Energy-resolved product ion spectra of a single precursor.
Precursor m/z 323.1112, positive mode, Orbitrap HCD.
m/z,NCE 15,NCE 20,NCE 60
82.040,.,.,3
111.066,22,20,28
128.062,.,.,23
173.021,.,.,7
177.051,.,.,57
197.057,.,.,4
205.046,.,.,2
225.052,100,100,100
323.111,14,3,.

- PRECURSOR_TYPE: [M+H]+
- Write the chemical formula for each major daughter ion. 225.052 C12H8F3O+, 177.051 C11H7F2+, 111.066 C4H7N4+
- Formula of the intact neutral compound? C15H13F3N4O
- Annotation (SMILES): Cc1nc(NCc2ccc(-c3cccc(C(F)(F)F)c3)o2)n[nH]1
